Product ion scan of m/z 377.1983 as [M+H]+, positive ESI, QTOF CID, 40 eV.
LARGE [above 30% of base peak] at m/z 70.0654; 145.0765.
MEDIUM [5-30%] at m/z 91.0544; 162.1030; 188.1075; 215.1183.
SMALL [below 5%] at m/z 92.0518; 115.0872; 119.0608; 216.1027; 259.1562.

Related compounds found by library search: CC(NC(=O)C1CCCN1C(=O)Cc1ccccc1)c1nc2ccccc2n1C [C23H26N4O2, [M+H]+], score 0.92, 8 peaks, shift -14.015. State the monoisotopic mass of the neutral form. 376.1899. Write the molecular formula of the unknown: C22H24N4O2. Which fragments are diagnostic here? 91.0544 = benzyl/tropylium, 70.0654 = pyrrolinium (proline/pyrrolidine immonium). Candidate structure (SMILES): CC(NC(=O)C1CCCN1C(=O)Cc1ccccc1)c1nc2ccccc2[nH]1.
